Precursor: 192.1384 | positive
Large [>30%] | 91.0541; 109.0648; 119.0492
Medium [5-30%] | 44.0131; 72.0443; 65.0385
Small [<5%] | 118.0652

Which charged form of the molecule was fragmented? [M+H]+. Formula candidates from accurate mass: C12H17NO (+0.6 ppm). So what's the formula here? C12H17NO. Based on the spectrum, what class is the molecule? Toluenes. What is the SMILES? CCN(CC)C(=O)c1cccc(C)c1. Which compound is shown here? Diethyltoluamide. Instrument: Orbitrap ID-X. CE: NCE 60.
